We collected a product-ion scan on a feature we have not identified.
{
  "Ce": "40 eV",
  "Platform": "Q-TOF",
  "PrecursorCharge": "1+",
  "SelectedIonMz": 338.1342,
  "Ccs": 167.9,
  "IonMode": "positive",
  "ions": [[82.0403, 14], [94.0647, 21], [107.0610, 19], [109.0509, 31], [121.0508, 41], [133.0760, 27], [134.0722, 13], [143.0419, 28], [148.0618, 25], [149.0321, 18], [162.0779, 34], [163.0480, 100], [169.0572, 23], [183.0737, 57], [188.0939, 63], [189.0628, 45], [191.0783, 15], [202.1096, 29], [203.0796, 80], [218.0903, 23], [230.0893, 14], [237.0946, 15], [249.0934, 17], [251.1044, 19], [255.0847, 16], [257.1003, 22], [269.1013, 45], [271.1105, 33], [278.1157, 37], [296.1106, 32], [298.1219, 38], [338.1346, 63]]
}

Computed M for [M+H]+: 338.1342 - 1.0073 = 337.1269
Got 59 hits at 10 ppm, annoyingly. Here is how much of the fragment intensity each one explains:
C15H19N3O6 -1.4 ppm, 90%
C11H15F4N7O -1.5 ppm, 87%
C14H14F3N7 +1.9 ppm, 91%
C16H20FN3O2S +2.7 ppm, 87%
C11H15N9O4 +6.6 ppm, 87%
No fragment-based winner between C14H14F3N7 and C15H19N3O6; C14H14F3N7 is assigned (+1.9 ppm, RDBE 10).
Going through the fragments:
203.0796 C9H10F3N2+, loss of C5H5N5
189.0628 C8H8F3N2+, loss of C6H7N5
188.0939 C9H10N5+, loss of C5H5F3N2
183.0737 C9H9F2N2+, loss of C5H6FN5
163.0480 C6H6F3N2+, loss of C8H9N5
Substructure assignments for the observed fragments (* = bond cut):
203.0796 *CCCC(C*)c1ncc(C(F)(F)F)[nH]1
188.0939 *CCCN(C*)c1cncc2nncn12
Structure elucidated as FC(F)(F)c1cnc(C2CCCN(c3cncc4nncn34)C2)[nH]1; its formula is C14H14F3N7.
